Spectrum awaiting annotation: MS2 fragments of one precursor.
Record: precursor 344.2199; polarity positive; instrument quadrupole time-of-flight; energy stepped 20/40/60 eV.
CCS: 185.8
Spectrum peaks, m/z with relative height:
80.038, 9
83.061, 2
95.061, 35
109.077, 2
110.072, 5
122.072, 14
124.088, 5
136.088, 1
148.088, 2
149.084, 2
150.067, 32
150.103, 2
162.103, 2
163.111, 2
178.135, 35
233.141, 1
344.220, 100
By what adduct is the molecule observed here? [M+H]+. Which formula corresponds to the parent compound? C17H25N7O. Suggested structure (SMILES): Cc1cc(N2CCCC(NC(=O)c3cnc(N(C)C)cn3)C2)n(C)n1. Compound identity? N-[1-(1,3-dimethyl-1H-pyrazol-5-yl)piperidin-3-yl]-5-(dimethylamino)pyrazine-2-carboxamide.
